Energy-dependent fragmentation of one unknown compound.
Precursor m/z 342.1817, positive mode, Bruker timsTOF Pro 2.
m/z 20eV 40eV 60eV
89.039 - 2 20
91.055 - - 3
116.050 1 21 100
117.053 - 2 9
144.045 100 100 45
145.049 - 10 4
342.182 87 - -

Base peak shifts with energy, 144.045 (C9H6NO+) first, then 116.050 (C8H6N+) at the top of the ramp.
Adduct	[M+H]+
Fragments	144.045 C9H6NO+; 116.050 C8H6N+; 89.039 C7H5+
Formula	C19H23N3O3
Smiles	C(=O)(c1cc2ccccn2c1)N1CCC(C2OCCC2C(N)=O)CC1
